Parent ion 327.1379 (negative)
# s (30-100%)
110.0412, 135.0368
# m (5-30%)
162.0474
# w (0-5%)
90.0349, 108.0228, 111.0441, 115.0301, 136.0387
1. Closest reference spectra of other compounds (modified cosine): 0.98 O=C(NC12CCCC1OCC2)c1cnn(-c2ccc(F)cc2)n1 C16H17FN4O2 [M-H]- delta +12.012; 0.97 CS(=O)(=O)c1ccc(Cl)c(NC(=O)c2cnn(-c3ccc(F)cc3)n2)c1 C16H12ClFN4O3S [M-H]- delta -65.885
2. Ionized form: [M-H]-
3. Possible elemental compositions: C10H25ClN6O2S (+1.1 ppm), C16H17FN6O (+1.2 ppm), C13H18F2N6O2 (-2.3 ppm), C11H23F2N4O3P (-7.3 ppm); 50 CHNOPSFCl formulas within 10 ppm
4. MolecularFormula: C16H17FN6O
5. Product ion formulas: 162.0474 C8H5FN3-
6. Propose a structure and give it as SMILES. c1(-n2ncc(C(=O)Nc3ccn(C(C)(C)C)n3)n2)ccc(F)cc1
7. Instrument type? Bruker timsTOF Pro 2
8. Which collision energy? 40 eV
9. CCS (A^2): 180.9
